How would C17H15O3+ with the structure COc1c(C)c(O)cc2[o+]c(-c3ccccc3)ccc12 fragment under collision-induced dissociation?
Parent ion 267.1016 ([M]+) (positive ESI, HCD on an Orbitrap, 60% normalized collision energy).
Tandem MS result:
105.0334 15
118.0413 12
147.0439 9 C9H7O2+
153.0699 11
167.0856 16
170.0728 5
181.0650 21
195.0805 21 C14H11O+
196.0882 9 C14H12O+
197.0598 61
207.0807 38 C15H11O+
223.0756 100 C15H11O2+
224.0834 72 C15H12O2+
251.0704 64 C16H11O3+
252.0782 64 C16H12O3+
